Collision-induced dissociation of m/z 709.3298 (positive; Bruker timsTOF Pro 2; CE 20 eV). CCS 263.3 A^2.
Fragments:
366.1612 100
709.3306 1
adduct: [2M+Na]+
neutral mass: 343.1696
formula: C19H22FN3O2
rdbe: 10
